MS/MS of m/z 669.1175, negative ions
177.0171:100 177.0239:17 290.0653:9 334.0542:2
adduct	[2M-H]-
neutral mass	335.0628
formula	C16H14FNO4S
fragments	290.0653 C15H13FNO2S-
smiles	O=C(O)C1CN(C(=O)c2ccc(-c3ccc(F)cc3)s2)CCO1
name	4-[5-(4-fluorophenyl)thiophene-2-carbonyl]morpholine-2-carboxylic acid
instrument	Bruker timsTOF Pro 2
collision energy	60 eV
ccs	240.9
